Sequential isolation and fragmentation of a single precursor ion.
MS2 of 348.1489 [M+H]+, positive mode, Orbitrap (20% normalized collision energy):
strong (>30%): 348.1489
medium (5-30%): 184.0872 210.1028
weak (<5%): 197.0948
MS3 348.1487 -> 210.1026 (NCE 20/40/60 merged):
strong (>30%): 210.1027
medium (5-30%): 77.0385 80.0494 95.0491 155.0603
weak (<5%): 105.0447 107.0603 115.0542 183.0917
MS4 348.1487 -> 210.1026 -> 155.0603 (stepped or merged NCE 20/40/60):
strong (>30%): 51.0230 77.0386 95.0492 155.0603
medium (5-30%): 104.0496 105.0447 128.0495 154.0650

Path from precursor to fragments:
C16H22N5O2S+ -(C3H10N2O2S)-> C13H12N3+ -(C3H5N)-> C10H7N2+
Top-ranked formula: C16H21N5O2S
Structural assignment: c1cc(N2CC(N(C)S(=O)(=O)N(C)C)C2)nnc1-c1ccccc1
